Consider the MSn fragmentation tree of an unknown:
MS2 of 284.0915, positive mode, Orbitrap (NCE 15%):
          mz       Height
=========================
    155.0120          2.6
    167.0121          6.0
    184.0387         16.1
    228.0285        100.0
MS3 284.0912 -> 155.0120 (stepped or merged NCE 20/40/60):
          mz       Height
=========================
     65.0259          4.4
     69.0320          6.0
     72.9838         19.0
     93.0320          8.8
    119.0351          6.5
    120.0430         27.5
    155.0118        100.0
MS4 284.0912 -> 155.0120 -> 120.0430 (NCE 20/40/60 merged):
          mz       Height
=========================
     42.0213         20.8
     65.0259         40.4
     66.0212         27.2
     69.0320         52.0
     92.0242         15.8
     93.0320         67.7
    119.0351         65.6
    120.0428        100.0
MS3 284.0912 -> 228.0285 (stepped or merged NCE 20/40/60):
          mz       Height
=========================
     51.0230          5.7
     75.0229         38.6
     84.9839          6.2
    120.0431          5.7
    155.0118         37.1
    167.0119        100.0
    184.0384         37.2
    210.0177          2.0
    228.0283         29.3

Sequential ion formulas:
C11H15ClN5O2+ -(C6H11NO2)-> C5H4ClN4+ -(Cl)-> C5H4N4+
C11H15ClN5O2+ -(C4H8)-> C7H7ClN5O2+
Adduct	[M+H]+
Formula	C11H14ClN5O2
Smiles	CC(C)(C)OC(=O)NCc1nnc2ccc(Cl)nn12
